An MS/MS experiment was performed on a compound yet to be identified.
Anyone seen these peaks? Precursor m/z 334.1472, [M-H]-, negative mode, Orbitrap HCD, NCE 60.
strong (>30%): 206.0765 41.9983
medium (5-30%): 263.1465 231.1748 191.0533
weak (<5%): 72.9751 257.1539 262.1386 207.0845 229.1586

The [M-H]- assignment implies a neutral mass of 334.1472 + 1.0073 = 335.1545 Da.
5 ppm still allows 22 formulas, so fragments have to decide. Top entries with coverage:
C8H23F2N7O3S -1.9 ppm, 94%
C18H25NO3S -3.1 ppm, 100%
C16H24F3NOS +4.2 ppm, 99%
C8H20F3N7O4 +4.7 ppm, 92%
Rather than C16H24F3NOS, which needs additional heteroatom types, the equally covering C18H25NO3S is selected (-3.1 ppm, RDBE 7).
Which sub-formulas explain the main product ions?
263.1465 C16H23OS-, loss of C2HNO2
231.1748 C16H23O-, loss of C2HNO2S
206.0765 C12H14OS-, loss of C6H10NO2
72.9751 C2HOS-, loss of C16H23NO2
41.9983 CNO-, loss of C17H24O2S; cyanate
Here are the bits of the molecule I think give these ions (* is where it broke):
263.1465 *SC(*)Cc1cc(C(C)(C)C)c(O)c(C(C)(C)C)c1
231.1748 *C(*)Cc1cc(C(C)(C)C)c(O)c(C(C)(C)C)c1
Structure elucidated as CC(C)(C)c1cc(CC2SC(=O)NC2=O)cc(C(C)(C)C)c1O; its formula is C18H25NO3S.
So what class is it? Benzenoids > Benzene and substituted derivatives > Phenylpropanes
